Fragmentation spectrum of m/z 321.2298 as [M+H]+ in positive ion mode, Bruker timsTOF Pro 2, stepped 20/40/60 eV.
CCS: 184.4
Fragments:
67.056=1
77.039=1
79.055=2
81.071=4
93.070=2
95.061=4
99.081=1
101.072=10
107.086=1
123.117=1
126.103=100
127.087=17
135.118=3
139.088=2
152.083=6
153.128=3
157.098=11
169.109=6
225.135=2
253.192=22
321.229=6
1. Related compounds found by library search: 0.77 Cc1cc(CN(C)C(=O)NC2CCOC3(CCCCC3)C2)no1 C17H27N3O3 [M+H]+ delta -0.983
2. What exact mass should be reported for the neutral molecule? 320.2212
3. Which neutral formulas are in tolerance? C15H33N2O3P (-1.1 ppm), C16H33ClN2O2 (-1.7 ppm), C17H28N4O2 (+4.1 ppm), C14H32N4O2S (-6.5 ppm), C22H28N2 (-8.5 ppm); 12 CHNOPSFCl formulas within 10 ppm
4. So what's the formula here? C17H28N4O2
5. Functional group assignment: urea, pyrazole
6. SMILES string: CN(CCn1cccn1)C(=O)NC1CCOC2(CCCCC2)C1
